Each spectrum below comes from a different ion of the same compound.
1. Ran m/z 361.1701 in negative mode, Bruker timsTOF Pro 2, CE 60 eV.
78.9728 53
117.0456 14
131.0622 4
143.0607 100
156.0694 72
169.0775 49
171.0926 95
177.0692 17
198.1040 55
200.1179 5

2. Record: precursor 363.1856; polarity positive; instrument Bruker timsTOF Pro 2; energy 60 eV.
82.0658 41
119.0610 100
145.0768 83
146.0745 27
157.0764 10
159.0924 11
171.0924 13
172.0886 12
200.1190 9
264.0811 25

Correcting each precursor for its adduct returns 362.1774 from 361.1701 as [M-H]-; 362.1783 from 363.1856 as [M+H]+.
Question: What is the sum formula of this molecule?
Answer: C18H26N4O2S
Question: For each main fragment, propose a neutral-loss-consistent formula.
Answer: from the [M-H]- precursor, 198.1040 C12H12N3-, 171.0926 C11H11N2-, 169.0775 C11H9N2-, 156.0694 C10H8N2-, 78.9728 HNO2S-
Question: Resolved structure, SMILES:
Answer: O=S(=O)(N1CCCCCC1)N1CCC(c2nc3ccccc3[nH]2)CC1
